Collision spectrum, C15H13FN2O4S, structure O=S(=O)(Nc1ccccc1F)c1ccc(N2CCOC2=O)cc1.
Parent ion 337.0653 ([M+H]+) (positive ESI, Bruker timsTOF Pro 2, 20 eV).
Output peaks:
strong (>30%): 226.0175
medium (5-30%): 162.0558 178.0505 190.0627
weak (<5%): 110.0420 111.0474 164.0726 255.0087 337.0641
